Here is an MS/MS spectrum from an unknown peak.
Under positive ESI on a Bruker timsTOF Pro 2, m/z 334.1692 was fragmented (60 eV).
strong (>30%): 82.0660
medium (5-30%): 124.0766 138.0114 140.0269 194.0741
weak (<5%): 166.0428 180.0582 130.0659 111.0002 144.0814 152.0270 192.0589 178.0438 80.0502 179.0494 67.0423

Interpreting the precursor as [M+H]+ gives M = 334.1692 - 1.0073, i.e. 333.1619 Da.
Within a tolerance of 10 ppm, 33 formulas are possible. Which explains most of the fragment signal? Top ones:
C16H23N5OS -1.2 ppm, 97%
C18H24ClN3O +3.4 ppm, 99%
C17H24N3O2P +3.9 ppm, 99%
C16H20FN5O2 +5.5 ppm, 99%
C19H19N5O +8.9 ppm, 98%
While C18H24ClN3O and C17H24N3O2P explain an equal share of the peaks, the assignment goes to C18H24ClN3O (+3.4 ppm, RDBE 8).
Formulas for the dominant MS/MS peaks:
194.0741 C11H13ClN+, loss of C7H12N2O
180.0582 C10H11ClN+, loss of C8H14N2O
166.0428 C9H9ClN+, loss of C9H16N2O
140.0269 C7H7ClN+, loss of C11H18N2O
138.0114 C7H5ClN+, loss of C11H20N2O
124.0766 C7H10NO+, loss of C11H15ClN2
82.0660 C5H8N+, loss of C13H17ClN2O
Fragments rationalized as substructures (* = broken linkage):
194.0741 *CC1CCN(c2ccccc2Cl)C1
180.0582 *C1CCN(c2ccccc2Cl)C1
166.0428 *CCN(C*)c1ccccc1Cl
124.0766 *C(C)c1c(C)noc1C
The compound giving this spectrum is {[1-(2-chlorophenyl)pyrrolidin-3-yl]methyl}[1-(3,5-dimethyl-1,2-oxazol-4-yl)ethyl]amine, C18H24ClN3O, SMILES Cc1noc(C)c1C(C)NCC1CCN(c2ccccc2Cl)C1.
